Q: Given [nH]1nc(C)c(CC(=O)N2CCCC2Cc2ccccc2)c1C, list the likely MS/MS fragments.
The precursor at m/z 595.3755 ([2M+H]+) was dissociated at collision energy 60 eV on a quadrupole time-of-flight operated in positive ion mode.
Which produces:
[91.056,5] / [109.077,43] / [137.072,16] / [145.102,6] / [162.129,74] / [298.192,100]
Ion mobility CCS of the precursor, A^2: 249.3
